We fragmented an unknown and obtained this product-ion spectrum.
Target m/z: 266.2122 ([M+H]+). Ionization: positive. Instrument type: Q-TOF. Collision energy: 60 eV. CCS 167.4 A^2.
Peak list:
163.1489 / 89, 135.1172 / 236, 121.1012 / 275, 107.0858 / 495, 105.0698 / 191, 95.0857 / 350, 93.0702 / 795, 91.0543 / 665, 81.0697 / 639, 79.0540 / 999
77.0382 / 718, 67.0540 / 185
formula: C16H27NO2
smiles: COCCC(=O)NC(C)C12CC3CC(CC(C3)C1)C2
